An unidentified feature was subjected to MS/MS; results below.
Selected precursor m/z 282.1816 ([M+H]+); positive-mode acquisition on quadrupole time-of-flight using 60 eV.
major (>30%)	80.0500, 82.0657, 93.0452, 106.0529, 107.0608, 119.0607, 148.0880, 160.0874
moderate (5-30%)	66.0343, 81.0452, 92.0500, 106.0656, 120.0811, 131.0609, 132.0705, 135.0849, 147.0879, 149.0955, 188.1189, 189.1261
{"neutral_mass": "281.1739", "precursor_ion": "C14H24N3O3+", "fragments": "107.0608 C6H7N2+; 82.0657 C5H8N+; 80.0500 C5H6N+", "formula": "C14H23N3O3", "rdbe": "5", "groups": "alcohol, methoxy, aniline nitrogen, piperidine, pyrimidine", "smiles": "c1(N2CCCC(OCCO)C2)cc(C)nc(COC)n1"}
